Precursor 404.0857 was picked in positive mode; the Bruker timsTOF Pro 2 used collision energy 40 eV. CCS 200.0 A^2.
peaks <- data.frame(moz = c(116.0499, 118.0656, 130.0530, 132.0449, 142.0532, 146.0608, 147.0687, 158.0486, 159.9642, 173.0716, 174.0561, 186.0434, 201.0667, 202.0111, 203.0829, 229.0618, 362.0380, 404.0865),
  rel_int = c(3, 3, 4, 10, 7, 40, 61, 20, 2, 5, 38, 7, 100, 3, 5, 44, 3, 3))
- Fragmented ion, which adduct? [M+H]+
- What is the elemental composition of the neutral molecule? C17H17N5O3S2
- What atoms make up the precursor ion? C17H18N5O3S2+
- Assigned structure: CCCSc1nnc(NC(=O)c2nn(-c3ccc(OC)cc3)ccc2=O)s1
